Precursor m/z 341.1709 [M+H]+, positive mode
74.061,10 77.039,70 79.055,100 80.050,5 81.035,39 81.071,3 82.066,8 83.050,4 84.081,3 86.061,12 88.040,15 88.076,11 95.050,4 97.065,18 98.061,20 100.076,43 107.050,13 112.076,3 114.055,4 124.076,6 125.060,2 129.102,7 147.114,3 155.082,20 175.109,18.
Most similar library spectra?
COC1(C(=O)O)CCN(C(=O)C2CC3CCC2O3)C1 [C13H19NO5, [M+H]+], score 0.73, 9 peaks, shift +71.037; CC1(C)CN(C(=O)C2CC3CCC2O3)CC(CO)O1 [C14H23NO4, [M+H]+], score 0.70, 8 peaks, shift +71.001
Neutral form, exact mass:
340.1634
Formula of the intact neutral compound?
C16H24N2O6
Key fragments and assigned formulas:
100.076 C5H10NO+, 79.055 C6H7+, 77.039 C6H5+
Which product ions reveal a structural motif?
100.076 = methylene-morpholinium
Functional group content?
carboxylic acid; amide; morpholine
Connectivity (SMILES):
CC(=O)N(CC(=O)O)CC1CN(C(=O)C2CC3CCC2O3)CCO1
What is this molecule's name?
2-{N-[(4-{7-oxabicyclo[2.2.1]heptane-2-carbonyl}morpholin-2-yl)methyl]acetamido}acetic acid
Instrument:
Bruker timsTOF Pro 2
Which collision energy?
60 eV
CCS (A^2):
176.3
